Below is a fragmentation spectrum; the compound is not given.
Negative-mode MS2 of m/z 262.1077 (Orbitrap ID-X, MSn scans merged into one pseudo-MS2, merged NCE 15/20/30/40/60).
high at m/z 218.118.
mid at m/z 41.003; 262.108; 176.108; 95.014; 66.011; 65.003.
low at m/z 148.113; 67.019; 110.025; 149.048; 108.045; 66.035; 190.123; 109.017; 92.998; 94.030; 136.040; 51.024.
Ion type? [M-H]-. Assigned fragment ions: 218.118 C13H16NO2-; 176.108 C11H14NO-; 95.014 C5H3O2-; 66.011 C4H2O-; 41.003 C2HO-. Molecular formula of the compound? C14H17NO4. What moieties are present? carboxylic acid; amide; pyrrolidine; furan. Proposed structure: O=C(O)c1ccc(C(=O)N2CC3CCCCC3C2)o1.
